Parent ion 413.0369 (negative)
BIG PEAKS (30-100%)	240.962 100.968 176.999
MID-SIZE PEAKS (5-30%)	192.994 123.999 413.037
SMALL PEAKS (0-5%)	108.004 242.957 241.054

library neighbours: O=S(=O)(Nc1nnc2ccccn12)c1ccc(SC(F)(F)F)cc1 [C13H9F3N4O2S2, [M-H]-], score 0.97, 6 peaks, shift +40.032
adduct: [M-H]-
formula: C16H13F3N4O2S2
smiles: O=S(=O)(Nc1cn(Cc2ccccc2)nn1)c1ccc(SC(F)(F)F)cc1
instrument: Bruker timsTOF Pro 2
collision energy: stepped 20/40/60 eV
ccs: 190.3
